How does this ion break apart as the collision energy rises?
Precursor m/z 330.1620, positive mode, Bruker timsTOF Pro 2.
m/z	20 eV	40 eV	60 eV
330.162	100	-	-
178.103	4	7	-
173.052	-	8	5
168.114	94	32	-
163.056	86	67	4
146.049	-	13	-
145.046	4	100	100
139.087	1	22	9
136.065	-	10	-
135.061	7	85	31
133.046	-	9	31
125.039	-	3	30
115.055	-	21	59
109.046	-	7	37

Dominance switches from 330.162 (C18H21FN3O2+) to 145.046 (C10H6F+) across the collision energy range.
Ion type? [M+H]+
Peak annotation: 163.056 C10H8FO+; 145.046 C10H6F+; 135.061 C9H8F+; 133.046 C9H6F+; 109.046 C7H6F+
Formula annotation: C18H20FN3O2
Inferred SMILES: Cc1noc(C2CCCN(C(=O)C3CC3c3ccccc3F)C2)n1
